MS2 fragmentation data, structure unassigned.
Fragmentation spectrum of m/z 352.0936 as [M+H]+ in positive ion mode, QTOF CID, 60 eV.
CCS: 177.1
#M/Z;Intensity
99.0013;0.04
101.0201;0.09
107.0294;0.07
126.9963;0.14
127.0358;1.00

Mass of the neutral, [M+H]+ basis: 352.0936 - 1.0073 = 351.0863 Da
formula_candidates=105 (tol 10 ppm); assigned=C16H15F2N3O2S; error=+2.9 ppm; rdbe=10
Key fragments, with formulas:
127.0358 C7H5F2+, loss of C9H11N3O2S
126.9963 C4H3N2OS+, loss of C12H13F2NO
107.0294 C7H4F+, loss of C9H12FN3O2S
99.0013 C3H3N2S+, loss of C13H13F2NO2
The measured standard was N-cyclopropyl-N-[(2,4-difluorophenyl)methyl]-2-acetamido-1,3-thiazole-4-carboxamide (C16H15F2N3O2S), SMILES CC(=O)Nc1nc(C(=O)N(Cc2ccc(F)cc2F)C2CC2)cs1.
